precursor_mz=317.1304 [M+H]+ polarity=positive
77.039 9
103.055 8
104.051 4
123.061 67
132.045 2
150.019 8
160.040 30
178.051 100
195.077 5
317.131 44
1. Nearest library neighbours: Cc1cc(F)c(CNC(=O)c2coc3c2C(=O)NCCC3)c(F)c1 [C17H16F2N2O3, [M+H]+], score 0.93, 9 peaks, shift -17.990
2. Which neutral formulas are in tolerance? C11H23Cl2FN4O (-0.5 ppm), C17H17FN2O3 (+2.5 ppm), C12H26ClO5P (+7.9 ppm), C12H15F3N6O (-8.9 ppm), C15H25O3PS (-9.7 ppm); 53 CHNOPSFCl formulas within 10 ppm
3. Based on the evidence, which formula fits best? C17H17FN2O3
4. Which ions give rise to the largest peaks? 195.077 C9H11N2O3+; 178.051 C9H8NO3+; 150.019 C7H4NO3+; 123.061 C8H8F+; 77.039 C6H5+
5. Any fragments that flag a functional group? 77.039 = phenyl
6. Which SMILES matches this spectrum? Cc1ccc(CNC(=O)c2coc3c2C(=O)NCCC3)cc1F
7. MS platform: Bruker timsTOF Pro 2
8. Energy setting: stepped 20/40/60 eV
9. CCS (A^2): 176.8
